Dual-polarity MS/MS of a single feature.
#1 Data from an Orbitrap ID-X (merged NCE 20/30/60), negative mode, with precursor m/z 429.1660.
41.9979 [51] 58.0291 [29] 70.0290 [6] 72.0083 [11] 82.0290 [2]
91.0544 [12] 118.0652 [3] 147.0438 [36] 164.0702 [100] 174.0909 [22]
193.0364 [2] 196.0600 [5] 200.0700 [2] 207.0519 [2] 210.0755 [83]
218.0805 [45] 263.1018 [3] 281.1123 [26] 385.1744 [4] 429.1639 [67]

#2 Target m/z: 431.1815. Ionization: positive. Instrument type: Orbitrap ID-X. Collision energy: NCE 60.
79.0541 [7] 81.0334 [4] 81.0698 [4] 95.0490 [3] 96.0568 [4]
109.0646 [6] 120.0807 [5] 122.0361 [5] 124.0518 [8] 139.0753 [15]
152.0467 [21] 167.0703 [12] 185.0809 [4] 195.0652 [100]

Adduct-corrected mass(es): 430.1733 from 429.1660 as [M-H]-, 430.1742 from 431.1815 as [M+H]+.
Question: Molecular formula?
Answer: C22H26N2O7
Question: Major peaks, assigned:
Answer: from the [M+H]+ precursor, 195.0652 C10H11O4+, 167.0703 C9H11O3+, 152.0467 C8H8O3+, 139.0753 C8H11O2+, 124.0518 C7H8O2+
Question: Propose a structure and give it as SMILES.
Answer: COc1cc(C(=O)NCCC(=O)NC(Cc2ccccc2)C(=O)O)cc(OC)c1OC
